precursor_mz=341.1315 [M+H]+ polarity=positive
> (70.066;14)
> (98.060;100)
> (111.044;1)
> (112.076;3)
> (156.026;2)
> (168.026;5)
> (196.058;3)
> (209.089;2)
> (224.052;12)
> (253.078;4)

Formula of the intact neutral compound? C16H18F2N2O4. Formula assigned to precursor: C16H19F2N2O4+. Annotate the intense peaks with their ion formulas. 224.052 C11H8F2NO2+, 98.060 C5H8NO+, 70.066 C4H8N+. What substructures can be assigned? ester; amide; benzene ring; pyrrolidine; aryl fluoride. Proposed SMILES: CCOC(=O)c1cc(F)c(F)cc1NC(=O)C1CCN(C(C)=O)C1. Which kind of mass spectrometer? Bruker timsTOF Pro 2. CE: 40 eV. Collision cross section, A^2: 185.4.
